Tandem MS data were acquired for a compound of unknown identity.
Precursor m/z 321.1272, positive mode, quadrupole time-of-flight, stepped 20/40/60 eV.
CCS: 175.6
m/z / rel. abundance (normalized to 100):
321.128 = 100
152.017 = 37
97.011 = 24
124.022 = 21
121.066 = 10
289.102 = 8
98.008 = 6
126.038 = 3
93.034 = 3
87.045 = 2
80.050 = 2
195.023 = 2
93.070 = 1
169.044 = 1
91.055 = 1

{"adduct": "[M+H]+", "neutral_mass": "320.1195", "precursor_ion": "C16H21N2O3S+", "fragments": "289.102 C15H17N2O2S+, 152.017 C7H6NOS+, 124.022 C6H6NS+, 121.066 C8H9O+, 98.008 C4H4NS+", "neutral_losses": "CH4O (methanol) to 289.102", "formula": "C16H20N2O3S", "rdbe": "8", "groups": "ester, amide, methoxy, thiazole", "smiles": "n1csc(C(=O)NC2C3CCC(C3)C2C(=O)OC)c1C1CC1"}
